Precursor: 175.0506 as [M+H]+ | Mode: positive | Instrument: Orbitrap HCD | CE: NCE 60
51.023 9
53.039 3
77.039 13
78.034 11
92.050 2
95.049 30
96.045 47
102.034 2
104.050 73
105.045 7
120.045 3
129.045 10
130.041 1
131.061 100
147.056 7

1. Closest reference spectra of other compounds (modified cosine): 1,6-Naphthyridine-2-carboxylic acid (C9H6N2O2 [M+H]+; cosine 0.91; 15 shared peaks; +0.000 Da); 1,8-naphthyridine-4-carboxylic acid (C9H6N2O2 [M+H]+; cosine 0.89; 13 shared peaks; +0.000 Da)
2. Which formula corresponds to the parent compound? C9H6N2O2
3. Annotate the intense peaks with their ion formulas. 147.056 C8H7N2O+, 131.061 C8H7N2+, 129.045 C8H5N2+
4. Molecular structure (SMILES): c1cc2ccncc2nc1C(=O)O
5. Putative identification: 1,7-NAPHTHYRIDINE-2-CARBOXYLIC ACID
